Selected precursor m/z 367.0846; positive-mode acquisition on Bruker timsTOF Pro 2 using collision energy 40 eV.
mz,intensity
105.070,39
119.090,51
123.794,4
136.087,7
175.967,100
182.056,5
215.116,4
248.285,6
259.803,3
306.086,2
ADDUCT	[M+Na]+
PRECURSOR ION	C16H16N4NaO3S+
FORMULA	C16H16N4O3S
RDBE	11
SMILES	COc1ccc(S(=O)(=O)Nc2cccnc2-n2cccn2)cc1C
NAME	4-methoxy-3-methyl-N-[2-(1H-pyrazol-1-yl)pyridin-3-yl]benzene-1-sulfonamide
